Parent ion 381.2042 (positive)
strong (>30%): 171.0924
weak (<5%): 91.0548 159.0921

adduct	[M+H]+
neutral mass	380.1961
formula	C20H24N6O2
precursor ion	C20H25N6O2+
smiles	Cc1noc(C2CCCN(C(=O)NCc3cnn(Cc4ccccc4)c3)C2)n1
instrument	Bruker timsTOF Pro 2
collision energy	20 eV
ccs	186.6
